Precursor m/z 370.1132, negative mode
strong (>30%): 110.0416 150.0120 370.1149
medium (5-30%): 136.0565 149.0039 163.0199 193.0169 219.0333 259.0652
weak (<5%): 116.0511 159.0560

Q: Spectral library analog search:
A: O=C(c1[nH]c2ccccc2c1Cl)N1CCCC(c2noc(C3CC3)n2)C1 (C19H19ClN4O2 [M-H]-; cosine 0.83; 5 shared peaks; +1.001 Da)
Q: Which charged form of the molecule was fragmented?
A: [M-H]-
Q: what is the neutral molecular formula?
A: C20H19ClFN3O
Q: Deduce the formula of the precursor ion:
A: C20H18ClFN3O-
Q: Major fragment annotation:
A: 259.0652 C14H12ClN2O-, 150.0120 C8H5ClN-, 110.0416 C6H5FN-
Q: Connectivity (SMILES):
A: O=C(c1[nH]c2ccccc2c1Cl)N1CCC(Nc2ccc(F)cc2)CC1
Q: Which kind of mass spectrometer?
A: Bruker timsTOF Pro 2
Q: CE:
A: 40 eV
Q: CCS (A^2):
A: 189.8
